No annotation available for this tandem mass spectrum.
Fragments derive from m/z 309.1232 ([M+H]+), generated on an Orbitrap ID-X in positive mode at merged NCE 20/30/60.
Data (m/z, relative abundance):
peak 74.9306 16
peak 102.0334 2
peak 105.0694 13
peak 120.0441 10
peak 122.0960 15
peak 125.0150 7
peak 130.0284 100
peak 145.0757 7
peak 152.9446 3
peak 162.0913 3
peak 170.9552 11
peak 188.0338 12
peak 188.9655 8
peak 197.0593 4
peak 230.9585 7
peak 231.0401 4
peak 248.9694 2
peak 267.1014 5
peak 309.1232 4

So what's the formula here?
C18H16N2O3
Groups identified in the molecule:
ester; amide; nitrile; benzene ring
Molecular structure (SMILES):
N#Cc1cccc(C(=O)OCC(=O)NCCc2ccccc2)c1
What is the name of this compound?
2-oxo-2-(phenethylamino)ethyl 3-cyanobenzoate
